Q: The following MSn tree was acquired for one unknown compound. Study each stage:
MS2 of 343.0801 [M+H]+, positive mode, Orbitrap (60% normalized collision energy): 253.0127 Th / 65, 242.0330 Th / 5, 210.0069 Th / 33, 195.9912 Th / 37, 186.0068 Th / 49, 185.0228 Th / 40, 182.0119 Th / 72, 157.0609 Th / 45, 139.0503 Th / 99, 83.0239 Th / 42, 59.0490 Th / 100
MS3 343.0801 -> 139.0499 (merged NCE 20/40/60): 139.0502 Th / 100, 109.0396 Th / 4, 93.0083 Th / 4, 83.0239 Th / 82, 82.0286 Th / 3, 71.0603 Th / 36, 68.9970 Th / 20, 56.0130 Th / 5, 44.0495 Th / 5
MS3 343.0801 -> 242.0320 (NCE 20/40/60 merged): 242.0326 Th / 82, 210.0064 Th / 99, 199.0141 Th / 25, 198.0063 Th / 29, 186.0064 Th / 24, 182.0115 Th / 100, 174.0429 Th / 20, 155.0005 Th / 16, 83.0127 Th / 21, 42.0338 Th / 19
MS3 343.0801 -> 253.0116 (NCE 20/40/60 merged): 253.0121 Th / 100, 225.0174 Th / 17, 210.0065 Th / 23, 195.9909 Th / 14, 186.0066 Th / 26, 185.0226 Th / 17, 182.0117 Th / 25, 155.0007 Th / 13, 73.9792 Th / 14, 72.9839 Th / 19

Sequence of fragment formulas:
C13H16ClN4O5+ -(C7H9ClN2O3)-> C6H7N2O2+
C13H16ClN4O5+ -(C4H10O2)-> C9H6ClN4O3+
1. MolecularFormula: C13H15ClN4O5
2. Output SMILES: COCCOc1cnn(-c2nc(OC)cc(OC)n2)c(=O)c1Cl
